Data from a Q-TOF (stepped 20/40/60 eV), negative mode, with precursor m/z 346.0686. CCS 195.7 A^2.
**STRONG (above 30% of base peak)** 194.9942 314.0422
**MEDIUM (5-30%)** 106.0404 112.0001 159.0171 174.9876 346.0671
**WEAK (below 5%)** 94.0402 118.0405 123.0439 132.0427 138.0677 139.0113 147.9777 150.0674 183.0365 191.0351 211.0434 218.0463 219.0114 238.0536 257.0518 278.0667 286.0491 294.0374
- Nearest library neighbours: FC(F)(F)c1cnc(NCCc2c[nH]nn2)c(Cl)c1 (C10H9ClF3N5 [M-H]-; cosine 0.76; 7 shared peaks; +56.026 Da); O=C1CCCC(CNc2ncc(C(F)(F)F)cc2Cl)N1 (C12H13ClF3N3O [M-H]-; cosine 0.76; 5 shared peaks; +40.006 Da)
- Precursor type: [M-H]-
- Formula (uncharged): C13H13ClF3N5O
- Fragment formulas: 314.0422 C12H8ClF3N5-; 194.9942 C6H3ClF3N2-; 174.9876 C6H2ClF2N2-; 159.0171 C6H2F3N2-; 106.0404 C5H4N3-
- Which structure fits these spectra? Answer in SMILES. COC1CC(c2ncn[nH]2)N(c2ncc(C(F)(F)F)cc2Cl)C1
